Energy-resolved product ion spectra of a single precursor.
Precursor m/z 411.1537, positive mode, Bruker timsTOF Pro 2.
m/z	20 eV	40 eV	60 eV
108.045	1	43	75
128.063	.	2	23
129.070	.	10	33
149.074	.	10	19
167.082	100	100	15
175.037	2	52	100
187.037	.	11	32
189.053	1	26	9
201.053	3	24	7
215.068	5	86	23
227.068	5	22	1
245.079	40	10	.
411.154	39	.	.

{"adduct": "[M+H]+", "fragments": "245.079 C12H12F3O2+, 227.068 C12H10F3O+, 215.068 C11H10F3O+, 201.053 C10H8F3O+, 189.053 C9H8F3O+, 187.037 C9H6F3O+, 175.037 C8H6F3O+, 129.070 C10H9+", "formula": "C20H21F3N2O4", "name": "3-(6-oxo-1,6-dihydropyridin-3-yl)-N-{4-[3-(trifluoromethoxy)phenyl]oxan-4-yl}propanamide", "smiles": "O=C(CCc1ccc(=O)[nH]c1)NC1(c2cccc(OC(F)(F)F)c2)CCOCC1"}
